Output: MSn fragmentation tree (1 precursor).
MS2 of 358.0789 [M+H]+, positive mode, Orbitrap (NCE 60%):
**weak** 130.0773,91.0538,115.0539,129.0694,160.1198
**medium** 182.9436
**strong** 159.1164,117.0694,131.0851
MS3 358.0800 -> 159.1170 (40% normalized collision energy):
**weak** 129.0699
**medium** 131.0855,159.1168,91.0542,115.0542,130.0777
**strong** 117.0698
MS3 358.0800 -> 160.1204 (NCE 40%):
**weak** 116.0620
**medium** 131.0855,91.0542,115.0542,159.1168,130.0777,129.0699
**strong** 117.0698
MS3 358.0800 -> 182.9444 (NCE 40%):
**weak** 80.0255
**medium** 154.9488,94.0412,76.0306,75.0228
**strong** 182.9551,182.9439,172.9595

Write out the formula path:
C19H21BrNO+ -(C7H6BrNO)-> C12H15+
C19H21BrNO+ -(C12H17N)-> C7H4BrO+
Anyone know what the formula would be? C19H20BrNO. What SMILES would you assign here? CC(NC(=O)c1ccc(Br)cc1)c1ccc2c(c1)CCCC2.
